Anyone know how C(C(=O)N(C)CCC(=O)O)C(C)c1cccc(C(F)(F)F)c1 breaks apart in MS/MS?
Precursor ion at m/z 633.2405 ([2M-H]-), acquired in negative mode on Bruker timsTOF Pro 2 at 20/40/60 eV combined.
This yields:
{102.056, 23%}; {244.095, 30%}; {316.117, 100%}
CCS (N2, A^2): 244.0
